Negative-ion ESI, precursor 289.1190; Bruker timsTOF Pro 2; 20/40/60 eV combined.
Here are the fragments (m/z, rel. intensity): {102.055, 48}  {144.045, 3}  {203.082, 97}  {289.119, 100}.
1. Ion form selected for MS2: [M-H]-
2. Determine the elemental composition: C15H18N2O4
3. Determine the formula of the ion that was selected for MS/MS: C15H17N2O4-
4. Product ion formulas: 203.082 C11H11N2O2-; 144.045 C9H6NO-; 102.055 C4H8NO2-
5. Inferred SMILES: COc1ccc2c(ccn2CC(=O)NC(C)CC(=O)O)c1
6. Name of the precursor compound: 3-[2-(5-methoxy-1H-indol-1-yl)acetamido]butanoic acid
